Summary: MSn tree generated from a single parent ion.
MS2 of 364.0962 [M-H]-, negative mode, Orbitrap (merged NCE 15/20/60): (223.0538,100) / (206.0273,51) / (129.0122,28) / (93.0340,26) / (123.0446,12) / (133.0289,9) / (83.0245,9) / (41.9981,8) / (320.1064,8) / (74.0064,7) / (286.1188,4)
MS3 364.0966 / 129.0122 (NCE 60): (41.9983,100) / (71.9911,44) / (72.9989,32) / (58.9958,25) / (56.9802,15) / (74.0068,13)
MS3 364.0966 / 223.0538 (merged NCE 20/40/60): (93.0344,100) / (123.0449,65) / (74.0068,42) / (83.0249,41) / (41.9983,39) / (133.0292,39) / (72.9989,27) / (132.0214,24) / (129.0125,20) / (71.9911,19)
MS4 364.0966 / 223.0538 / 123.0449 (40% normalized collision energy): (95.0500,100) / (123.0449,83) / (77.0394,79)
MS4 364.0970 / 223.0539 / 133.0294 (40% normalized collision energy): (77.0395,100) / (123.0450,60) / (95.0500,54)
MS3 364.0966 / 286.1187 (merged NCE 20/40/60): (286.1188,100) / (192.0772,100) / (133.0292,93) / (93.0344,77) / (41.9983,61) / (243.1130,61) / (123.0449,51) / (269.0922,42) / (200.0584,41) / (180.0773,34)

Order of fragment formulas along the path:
C16H18N3O5S-, minus C12H13NO4 gives C4H5N2OS-
C16H18N3O5S-, minus C6H7NO3 gives C10H11N2O2S-, minus C2H6N2S gives C8H5O2-
C16H18N3O5S-, minus CH2O2S gives C15H16N3O3-
Question: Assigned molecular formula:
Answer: C16H19N3O5S
Question: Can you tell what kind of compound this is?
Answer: Lactams / Beta lactams
Question: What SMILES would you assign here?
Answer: CC1(C)SC2C(NC(=O)C(N)c3ccc(O)cc3)C(=O)N2C1C(=O)O
Question: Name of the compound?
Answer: amoxicillin
Question: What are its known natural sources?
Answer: Podophyllum peltatum, Arundo donax
